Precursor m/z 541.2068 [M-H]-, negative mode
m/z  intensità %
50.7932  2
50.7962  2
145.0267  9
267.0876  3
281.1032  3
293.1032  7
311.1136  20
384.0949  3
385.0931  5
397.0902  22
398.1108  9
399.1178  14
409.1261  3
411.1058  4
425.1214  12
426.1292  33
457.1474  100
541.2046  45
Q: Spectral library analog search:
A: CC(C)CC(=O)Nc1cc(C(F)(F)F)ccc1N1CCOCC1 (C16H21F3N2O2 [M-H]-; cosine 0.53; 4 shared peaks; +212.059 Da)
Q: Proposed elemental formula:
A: C28H29F3N4O4
Q: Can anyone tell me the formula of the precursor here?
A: C28H28F3N4O4-
Q: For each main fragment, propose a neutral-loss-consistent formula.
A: 293.1032 C16H13N4O2-; 145.0267 C7H4F3-
Q: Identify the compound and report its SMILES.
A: Cc1ncc(NC(=O)c2cccc(C(F)(F)F)c2)cc1-c1cnc(OC2CCOCC2)c(N2CCOCC2)c1
Q: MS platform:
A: Orbitrap ID-X
Q: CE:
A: 45% (normalized)
